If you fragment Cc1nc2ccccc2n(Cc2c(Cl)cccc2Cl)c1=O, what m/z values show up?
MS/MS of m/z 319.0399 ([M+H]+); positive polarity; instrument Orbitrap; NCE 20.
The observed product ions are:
158.9761 17
160.0628 18
180.9839 4
255.0683 2
283.0637 3
319.0397 100
